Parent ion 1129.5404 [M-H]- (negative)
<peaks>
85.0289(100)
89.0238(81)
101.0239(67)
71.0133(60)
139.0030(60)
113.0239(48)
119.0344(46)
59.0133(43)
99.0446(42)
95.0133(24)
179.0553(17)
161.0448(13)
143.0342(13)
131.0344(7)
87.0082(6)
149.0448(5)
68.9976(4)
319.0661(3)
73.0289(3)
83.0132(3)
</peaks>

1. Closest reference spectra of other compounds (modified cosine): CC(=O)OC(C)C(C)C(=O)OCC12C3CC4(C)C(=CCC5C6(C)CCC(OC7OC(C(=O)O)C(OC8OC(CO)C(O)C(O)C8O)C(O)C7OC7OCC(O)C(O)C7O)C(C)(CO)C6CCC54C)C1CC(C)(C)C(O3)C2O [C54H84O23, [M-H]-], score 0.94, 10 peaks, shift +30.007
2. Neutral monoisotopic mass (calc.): 1130.5509
3. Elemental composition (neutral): C55H86O24
4. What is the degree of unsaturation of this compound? 13
5. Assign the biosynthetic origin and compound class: Terpenoids; Triterpenoids; Oleanane triterpenoids
6. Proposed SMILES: CC=C(C)C(=O)OC1C(O)C2(COC(C)=O)C(O)CC3(C)C(=CCC4C5(C)CCC(OC6OC(C(=O)O)C(OC7OC(CO)C(O)C(O)C7O)C(O)C6OC6OC(CO)C(O)C(O)C6O)C(C)(CO)C5CCC43C)C2CC1(C)C
7. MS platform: Orbitrap ID-X
8. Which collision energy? NCE 20/30/60 merged
